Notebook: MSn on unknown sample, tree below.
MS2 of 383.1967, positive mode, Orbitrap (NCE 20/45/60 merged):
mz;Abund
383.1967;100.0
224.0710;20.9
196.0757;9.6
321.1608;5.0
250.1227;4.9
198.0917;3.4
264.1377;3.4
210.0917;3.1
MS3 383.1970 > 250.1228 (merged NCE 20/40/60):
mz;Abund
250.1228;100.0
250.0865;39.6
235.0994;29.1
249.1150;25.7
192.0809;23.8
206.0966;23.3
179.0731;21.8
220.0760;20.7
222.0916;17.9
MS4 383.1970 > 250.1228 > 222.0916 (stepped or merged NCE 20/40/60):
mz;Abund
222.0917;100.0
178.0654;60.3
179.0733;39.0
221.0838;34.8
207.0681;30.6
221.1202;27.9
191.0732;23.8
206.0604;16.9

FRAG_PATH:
C22H27N2O4+ -(C5H11NO3)-> C17H16NO+ -(C2H4)-> C15H12NO+
adduct: [M+H]+
formula: C22H26N2O4
class: Corynanthean-type alkaloids
name: Nerbobscurine
smiles: CC=C1CN2CCC34C(=Nc5ccc(OC)cc53)C2CC1C4(CO)C(=O)OC
